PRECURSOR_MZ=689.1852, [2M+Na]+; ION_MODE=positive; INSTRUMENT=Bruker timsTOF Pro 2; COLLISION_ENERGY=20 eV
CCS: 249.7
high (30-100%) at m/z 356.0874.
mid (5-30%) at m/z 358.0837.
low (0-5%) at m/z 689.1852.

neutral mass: 333.0970
formula: C16H19N3OS2
